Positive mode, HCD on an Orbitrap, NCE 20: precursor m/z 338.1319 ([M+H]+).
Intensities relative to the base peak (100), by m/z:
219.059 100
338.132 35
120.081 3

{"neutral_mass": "337.1249", "candidate_formulas": "C9H23ClF2N5O2P (+0.1 ppm), C19H19N3OS (-0.8 ppm), C11H21ClFN7S (-1.6 ppm); 29 CHNOPSFCl formulas within 5 ppm", "formula": "C19H19N3OS", "fragments": "219.059 C11H11N2OS+", "rdbe": "12", "smiles": "Cc1cc2nc(SCC(=O)N3CCc4ccccc43)[nH]c2cc1C"}
